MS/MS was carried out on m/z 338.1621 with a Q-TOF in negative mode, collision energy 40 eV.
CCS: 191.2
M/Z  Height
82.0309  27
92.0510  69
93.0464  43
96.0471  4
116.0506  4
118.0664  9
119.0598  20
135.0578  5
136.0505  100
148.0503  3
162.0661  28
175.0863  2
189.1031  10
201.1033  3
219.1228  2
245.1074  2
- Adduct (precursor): [M-H]-
- Neutral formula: C18H21N5O2
- Exam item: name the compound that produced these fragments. 4-{4-[(phenylcarbamoyl)methyl]piperazin-1-yl}pyridine-2-carboxamide
- Elucidated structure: NC(=O)c1cc(N2CCN(CC(=O)Nc3ccccc3)CC2)ccn1
